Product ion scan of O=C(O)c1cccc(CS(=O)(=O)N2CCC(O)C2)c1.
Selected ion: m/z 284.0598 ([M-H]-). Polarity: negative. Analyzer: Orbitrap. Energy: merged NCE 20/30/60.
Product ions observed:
(63.962, 99);(64.970, 2);(134.037, 3);(149.024, 9);(155.017, 21);(184.043, 5);(212.038, 72);(240.069, 5);(284.059, 100)
